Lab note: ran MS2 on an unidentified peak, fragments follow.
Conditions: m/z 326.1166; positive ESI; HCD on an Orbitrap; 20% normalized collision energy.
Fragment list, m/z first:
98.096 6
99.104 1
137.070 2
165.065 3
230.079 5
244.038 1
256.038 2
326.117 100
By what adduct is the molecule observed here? [M+H]+
Best-fit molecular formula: C14H19N3O4S
Assigned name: 1-{[5-(5-ETHYL-1,3,4-OXADIAZOL-2-YL)FURAN-2-YL]SULFONYL}-3-METHYLPIPERIDINE
Molecular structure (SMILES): S(=O)(=O)(c1ccc(-c2nnc(CC)o2)o1)N1CCCC(C)C1
